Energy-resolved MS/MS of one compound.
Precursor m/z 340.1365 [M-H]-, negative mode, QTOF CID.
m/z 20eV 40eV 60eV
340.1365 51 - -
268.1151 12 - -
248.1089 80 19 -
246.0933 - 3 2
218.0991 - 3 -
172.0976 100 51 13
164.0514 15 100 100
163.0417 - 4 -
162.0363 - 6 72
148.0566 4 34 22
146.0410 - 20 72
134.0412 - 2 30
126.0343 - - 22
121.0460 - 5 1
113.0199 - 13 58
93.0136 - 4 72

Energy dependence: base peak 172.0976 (C8H14NO3-) at low CE -> 164.0514 (C9H7FNO-) at high CE.
For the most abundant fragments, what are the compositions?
268.1151 C14H16F2NO2-, 248.1089 C14H15FNO2-, 172.0976 C8H14NO3-, 164.0514 C9H7FNO-, 162.0363 C9H5FNO-, 113.0199 C6H3F2-, 93.0136 C6H2F-
Assigned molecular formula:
C17H21F2NO4
Identified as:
3-[3-(2,5-difluorophenyl)-N-[(oxolan-2-yl)methyl]propanamido]propanoic acid
Identify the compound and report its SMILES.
O=C(O)CCN(CC1CCCO1)C(=O)CCc1cc(F)ccc1F
